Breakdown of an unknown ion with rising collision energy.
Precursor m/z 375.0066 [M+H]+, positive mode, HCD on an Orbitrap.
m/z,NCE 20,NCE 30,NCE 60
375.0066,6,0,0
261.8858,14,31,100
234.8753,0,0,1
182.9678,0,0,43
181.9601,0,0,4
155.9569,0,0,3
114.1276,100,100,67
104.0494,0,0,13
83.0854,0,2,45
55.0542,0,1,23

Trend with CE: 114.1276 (C7H16N+) dominant early, 261.8858 (C7H6Br2N+) dominant late.
formula: C14H20Br2N2
class: Phenylmethylamines
name: bromhexine
smiles: CN(Cc1cc(Br)cc(Br)c1N)C1CCCCC1
